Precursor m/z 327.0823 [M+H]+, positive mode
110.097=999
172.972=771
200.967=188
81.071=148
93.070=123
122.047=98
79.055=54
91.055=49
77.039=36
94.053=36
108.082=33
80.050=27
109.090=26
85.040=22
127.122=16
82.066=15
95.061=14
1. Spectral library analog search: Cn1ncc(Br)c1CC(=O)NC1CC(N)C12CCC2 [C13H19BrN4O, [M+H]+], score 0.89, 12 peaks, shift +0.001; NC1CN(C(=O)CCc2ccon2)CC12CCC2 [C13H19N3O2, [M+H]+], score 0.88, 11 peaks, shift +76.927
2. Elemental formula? C13H19BrN4O
3. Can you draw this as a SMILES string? Cn1ncc(Br)c1CC(=O)N1CC(N)C2(CCC2)C1
4. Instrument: Bruker timsTOF Pro 2
5. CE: 40 eV
6. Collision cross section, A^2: 170.7
